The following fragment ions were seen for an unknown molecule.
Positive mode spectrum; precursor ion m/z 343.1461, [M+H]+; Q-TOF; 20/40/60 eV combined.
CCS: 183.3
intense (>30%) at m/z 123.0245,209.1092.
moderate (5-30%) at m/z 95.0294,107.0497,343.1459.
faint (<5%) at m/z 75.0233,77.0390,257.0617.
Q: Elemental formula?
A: C19H19FN2O3
Q: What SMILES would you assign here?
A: O=C(c1ccc(F)cc1)N1CCN(C(=O)Cc2cccc(O)c2)CC1
